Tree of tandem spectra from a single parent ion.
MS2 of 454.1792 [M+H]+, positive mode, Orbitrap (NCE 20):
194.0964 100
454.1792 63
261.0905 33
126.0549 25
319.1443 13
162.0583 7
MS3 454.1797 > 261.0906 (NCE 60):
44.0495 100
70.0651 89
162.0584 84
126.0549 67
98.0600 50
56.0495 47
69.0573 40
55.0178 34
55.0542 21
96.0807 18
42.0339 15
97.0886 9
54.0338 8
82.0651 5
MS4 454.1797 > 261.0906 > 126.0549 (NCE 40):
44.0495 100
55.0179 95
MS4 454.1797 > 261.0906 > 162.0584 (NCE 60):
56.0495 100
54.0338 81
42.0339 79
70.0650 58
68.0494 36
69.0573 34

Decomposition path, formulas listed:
C24H28N3O4S+ -(C14H11N)-> C10H17N2O4S+ -(C4H9NO2S)-> C6H8NO2+
C24H28N3O4S+ -(C14H11N)-> C10H17N2O4S+ -(C4H5NO2)-> C6H12NO2S+
Which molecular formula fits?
C24H27N3O4S
2D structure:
C(CN1CCS(=O)(=O)CC1)NC(=O)C1CC(=O)N(c2ccc3c(c2)Cc2ccccc2-3)C1
